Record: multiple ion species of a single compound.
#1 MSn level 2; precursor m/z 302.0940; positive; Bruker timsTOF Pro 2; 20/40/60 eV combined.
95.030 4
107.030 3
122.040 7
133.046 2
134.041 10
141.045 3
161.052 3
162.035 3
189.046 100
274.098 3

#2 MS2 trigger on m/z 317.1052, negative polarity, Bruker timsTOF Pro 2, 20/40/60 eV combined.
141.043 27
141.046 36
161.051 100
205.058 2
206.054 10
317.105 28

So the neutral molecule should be 318.1133 from 302.0940 as [M+H-NH3]+, 318.1125 from 317.1052 as [M-H]-.
formula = C15H15FN4O3
fragments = from the [M+H-NH3]+ precursor, 274.098 C14H13FN3O2+; 189.046 C10H6FN2O+; 95.030 C6H4F+
name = (2S,4R)-1-[1-(2-fluorophenyl)-1H-pyrazole-4-carbonyl]-4-hydroxypyrrolidine-2-carboxamide
smiles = NC(=O)C1CC(O)CN1C(=O)c1cnn(-c2ccccc2F)c1
